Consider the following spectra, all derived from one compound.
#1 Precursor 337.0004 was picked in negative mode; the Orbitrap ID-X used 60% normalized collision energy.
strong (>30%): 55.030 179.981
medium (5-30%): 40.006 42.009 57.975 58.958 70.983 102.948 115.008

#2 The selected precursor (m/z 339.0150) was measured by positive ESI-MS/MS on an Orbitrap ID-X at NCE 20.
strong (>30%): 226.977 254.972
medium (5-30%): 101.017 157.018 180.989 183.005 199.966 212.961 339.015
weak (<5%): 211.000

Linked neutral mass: 338.0077 from 337.0004 as [M-H]-; 338.0077 from 339.0150 as [M+H]+
{"formula": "C11H10N6OS3", "fragments": "from the [M+H]+ precursor, 254.972 C9H7N2OS3+; 226.977 C8H7N2S3+; 183.005 C7H7N2S2+; 157.018 C4H5N4OS+; 101.017 C3H5N2S+", "smiles": "Cn1nnnc1SCC(=O)Nc1nc(-c2cccs2)cs1", "name": "2-[(1-methyl-1H-tetraazol-5-yl)sulfanyl]-N-[4-(2-thienyl)-1,3-thiazol-2-yl]acetamide"}
